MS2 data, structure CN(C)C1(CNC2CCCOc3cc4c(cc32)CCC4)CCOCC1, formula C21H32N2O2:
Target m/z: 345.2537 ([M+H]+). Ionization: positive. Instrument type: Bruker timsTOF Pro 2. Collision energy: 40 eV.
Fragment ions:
97.0652 <2>[C6H9O+] 117.0701 <3>[C9H9+] 131.0863 <14>[C10H11+] 142.1233 <3>[C8H16NO+] 145.0649 <3>[C10H9O+] 159.0811 <14>[C11H11O+] 159.1177 <10>[C12H15+] 187.1127 <100>[C13H15O+]
Collision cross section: 183.7
